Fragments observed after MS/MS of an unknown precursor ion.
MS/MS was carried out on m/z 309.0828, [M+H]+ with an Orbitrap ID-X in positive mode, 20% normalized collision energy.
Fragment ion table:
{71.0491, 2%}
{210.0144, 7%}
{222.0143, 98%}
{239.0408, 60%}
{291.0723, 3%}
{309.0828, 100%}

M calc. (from [M+H]+): 309.0828 - 1.0073 = 308.0755 Da
Got 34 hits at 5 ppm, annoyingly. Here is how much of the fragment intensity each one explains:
C10H14F2N4O3S +0.2 ppm, 100%
C12H12N4O6 -0.5 ppm, 100%
C8H8F4N8O -0.6 ppm, 100%
C15H17ClN2OS +1.7 ppm, 100%
C18H10F2N2O -1.9 ppm, 100%
The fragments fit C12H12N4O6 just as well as C15H17ClN2OS, but the true formula is C15H17ClN2OS (+1.7 ppm, RDBE 8).
Annotated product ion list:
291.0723 C15H16ClN2S+, loss of water (H2O)
239.0408 C11H12ClN2S+, loss of C4H6O
222.0143 C11H9ClNS+, loss of C4H9NO
210.0144 C10H9ClNS+, loss of C5H9NO
Fragment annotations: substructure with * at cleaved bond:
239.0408 *NCCc1csc(-c2ccc(Cl)cc2)n1
222.0143 *CCc1csc(-c2ccc(Cl)cc2)n1
210.0144 *Cc1csc(-c2ccc(Cl)cc2)n1
Assigned: Azoramide / C15H17ClN2OS / c1cc(-c2nc(CCNC(=O)CCC)cs2)ccc1Cl
Superclass/class: Azoles / Thiazoles
